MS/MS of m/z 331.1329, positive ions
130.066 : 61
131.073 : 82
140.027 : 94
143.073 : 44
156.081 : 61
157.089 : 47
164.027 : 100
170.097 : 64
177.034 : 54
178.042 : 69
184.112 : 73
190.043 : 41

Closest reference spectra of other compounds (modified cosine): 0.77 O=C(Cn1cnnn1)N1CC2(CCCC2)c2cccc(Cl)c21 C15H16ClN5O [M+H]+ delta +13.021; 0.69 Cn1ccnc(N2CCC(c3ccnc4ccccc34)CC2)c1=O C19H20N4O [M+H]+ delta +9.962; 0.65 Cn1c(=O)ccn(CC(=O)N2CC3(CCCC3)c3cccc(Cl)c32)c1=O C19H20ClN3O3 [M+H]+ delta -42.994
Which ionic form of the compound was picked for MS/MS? [M+H]+
Formula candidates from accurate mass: C17H19ClN4O (+2.7 ppm), C13H24ClFO6 (+3.3 ppm), C11H21ClF2N4O3 (-4.2 ppm), C10H13F3N10 (-6.2 ppm), C13H25Cl2FN2O2 (-6.3 ppm); 63 CHNOPSFCl formulas within 10 ppm
Give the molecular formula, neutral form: C17H19ClN4O
Structure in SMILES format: CC(C(=O)N1CC2(CCCC2)c2cccc(Cl)c21)n1cncn1
MS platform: Bruker timsTOF Pro 2
Collision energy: 60 eV
CCS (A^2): 179.0
